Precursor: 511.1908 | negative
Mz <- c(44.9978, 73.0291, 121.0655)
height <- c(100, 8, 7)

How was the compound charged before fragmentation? [M+HCOO]-. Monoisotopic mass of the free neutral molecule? 466.1922. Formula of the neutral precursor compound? C25H32ClFO5. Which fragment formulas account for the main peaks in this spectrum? 121.0655 C8H9O-; 73.0291 C3H5O2-; 44.9978 CHO2-. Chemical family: Steroids and steroid derivatives / Pregnane steroids. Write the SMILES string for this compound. C12=CC(=O)C=CC1(C)C1(F)C(O)CC3(C)C(CC(C)C3(OC(=O)CC)C(=O)CCl)C1CC2. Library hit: Clobetasol propionate. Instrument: Orbitrap ID-X. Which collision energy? 60% (normalized).
